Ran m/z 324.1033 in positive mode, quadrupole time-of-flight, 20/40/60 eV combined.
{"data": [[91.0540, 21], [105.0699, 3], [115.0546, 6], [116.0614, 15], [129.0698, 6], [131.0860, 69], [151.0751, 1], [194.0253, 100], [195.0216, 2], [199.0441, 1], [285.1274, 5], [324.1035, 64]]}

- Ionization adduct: [M+Na]+
- Exact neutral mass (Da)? 301.1136
- MolecularFormula: C17H19NO2S
- Note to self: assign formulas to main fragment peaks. 194.0253 C7H9NNaO2S+, 131.0860 C10H11+, 129.0698 C10H9+, 116.0614 C9H8+, 91.0540 C7H7+
- What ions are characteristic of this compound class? 91.0540 = benzyl/tropylium
- Rings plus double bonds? 9
- Structural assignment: Cc1ccc(S(=O)(=O)NC2CCc3cc(C)ccc32)cc1
